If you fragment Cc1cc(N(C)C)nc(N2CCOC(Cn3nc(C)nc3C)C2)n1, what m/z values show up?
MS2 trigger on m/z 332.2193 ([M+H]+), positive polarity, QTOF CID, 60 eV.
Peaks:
large [>30%]:
95.0610 [C5H7N2+], 107.0611 [C6H7N2+], 109.0766 [C6H9N2+], 136.0876 [C7H10N3+], 154.0982 [C7H12N3O+], 177.1140 [C9H13N4+], 179.1297 [C9H15N4+]
medium [5-30%]:
191.1298 [C10H15N4+]
CCS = 177.0
